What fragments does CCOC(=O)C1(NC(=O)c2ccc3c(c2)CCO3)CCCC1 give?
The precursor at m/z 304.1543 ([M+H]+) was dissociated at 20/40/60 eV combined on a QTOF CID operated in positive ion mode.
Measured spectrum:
> 30 %: 147.045
5–30 %: 91.055, 119.050
Collision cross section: 171.9
